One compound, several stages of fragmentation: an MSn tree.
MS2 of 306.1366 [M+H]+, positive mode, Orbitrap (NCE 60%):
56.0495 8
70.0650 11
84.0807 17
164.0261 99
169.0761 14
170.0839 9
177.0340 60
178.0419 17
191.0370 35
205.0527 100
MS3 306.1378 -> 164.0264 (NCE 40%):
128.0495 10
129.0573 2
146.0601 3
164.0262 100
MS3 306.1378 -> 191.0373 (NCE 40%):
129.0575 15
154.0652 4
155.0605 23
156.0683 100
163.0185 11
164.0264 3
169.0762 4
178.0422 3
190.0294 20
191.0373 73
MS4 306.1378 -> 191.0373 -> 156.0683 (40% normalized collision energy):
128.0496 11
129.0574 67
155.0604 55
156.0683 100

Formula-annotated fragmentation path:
C16H21ClN3O+ -(C7H14N2O)-> C9H7ClN+
C16H21ClN3O+ -(C6H13NO)-> C10H8ClN2+ -(Cl)-> C10H8N2+
{"formula": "C16H20ClN3O", "smiles": "OCCCN1CCN(c2ccnc3cc(Cl)ccc23)CC1", "name": "3-[4-(7-chloro-4-quinolinyl)-1-piperazinyl]-1-propanol"}
